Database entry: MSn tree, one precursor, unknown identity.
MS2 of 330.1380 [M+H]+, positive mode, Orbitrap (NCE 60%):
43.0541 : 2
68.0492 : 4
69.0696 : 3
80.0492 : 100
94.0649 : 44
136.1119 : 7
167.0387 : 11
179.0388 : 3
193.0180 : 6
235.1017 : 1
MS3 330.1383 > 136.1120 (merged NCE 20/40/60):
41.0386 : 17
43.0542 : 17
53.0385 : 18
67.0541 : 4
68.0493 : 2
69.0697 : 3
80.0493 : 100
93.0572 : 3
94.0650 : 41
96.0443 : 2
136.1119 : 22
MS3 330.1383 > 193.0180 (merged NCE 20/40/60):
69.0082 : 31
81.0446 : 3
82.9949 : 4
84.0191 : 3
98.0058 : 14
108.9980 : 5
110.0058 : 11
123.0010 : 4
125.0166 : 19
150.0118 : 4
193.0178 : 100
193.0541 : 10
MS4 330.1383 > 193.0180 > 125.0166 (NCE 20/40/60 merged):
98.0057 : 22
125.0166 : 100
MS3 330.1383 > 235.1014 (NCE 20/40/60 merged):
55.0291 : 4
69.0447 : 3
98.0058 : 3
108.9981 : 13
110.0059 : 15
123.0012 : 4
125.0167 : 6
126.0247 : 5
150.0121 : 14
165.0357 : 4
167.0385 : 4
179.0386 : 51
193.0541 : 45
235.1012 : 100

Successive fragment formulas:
C16H20N5OS+ -(C7H6N4OS)-> C9H14N+
C16H20N5OS+ -(C9H15N)-> C7H5N4OS+
C16H20N5OS+ -(C5H5NO)-> C11H15N4S+
formula: C16H19N5OS
smiles: CC(C)CC(C(=O)Nc1n[nH]c(-c2cccs2)n1)n1cccc1
